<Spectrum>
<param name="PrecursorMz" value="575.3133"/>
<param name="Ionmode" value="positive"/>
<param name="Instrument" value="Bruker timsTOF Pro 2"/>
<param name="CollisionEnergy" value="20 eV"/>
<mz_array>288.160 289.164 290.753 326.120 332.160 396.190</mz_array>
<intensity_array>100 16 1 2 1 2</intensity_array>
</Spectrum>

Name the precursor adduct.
[2M+H]+
Top-ranked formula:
C17H21NO3
Give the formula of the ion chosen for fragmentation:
C34H43N2O6+
